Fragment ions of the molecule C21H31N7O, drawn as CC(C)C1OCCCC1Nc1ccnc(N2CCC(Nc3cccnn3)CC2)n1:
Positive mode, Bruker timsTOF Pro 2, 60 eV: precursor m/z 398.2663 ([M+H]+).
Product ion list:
> 30 %	123.0670 [C5H7N4+]; 149.0827 [C7H9N4+]; 177.1138 [C9H13N4+]
5–30 %	71.0498 [C4H7O+]; 81.0456 [C4H5N2+]; 94.0402 [C4H4N3+]; 175.0986 [C9H11N4+]; 249.1711 [C13H21N4O+]
CCS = 197.9
